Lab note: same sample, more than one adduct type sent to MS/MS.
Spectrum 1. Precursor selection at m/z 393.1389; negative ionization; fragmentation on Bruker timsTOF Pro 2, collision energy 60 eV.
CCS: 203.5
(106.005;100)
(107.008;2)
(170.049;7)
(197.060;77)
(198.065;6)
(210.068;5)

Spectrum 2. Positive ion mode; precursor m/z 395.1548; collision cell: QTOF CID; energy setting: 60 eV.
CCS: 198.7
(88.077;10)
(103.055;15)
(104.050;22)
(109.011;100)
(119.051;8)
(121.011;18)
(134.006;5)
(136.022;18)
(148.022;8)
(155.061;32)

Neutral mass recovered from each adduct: 394.1462 from 393.1389 as [M-H]-; 394.1475 from 395.1548 as [M+H]+.
1. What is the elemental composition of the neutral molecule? C21H22N4O2S
2. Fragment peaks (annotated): from the [M-H]- precursor, 210.068 C12H8N3O-; 170.049 C10H6N2O-; 106.005 C4N3O-
3. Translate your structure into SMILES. c1ccc(C(CNc2oc(-c3ccc(C)cc3)nc2C#N)N2CCOCC2)s1
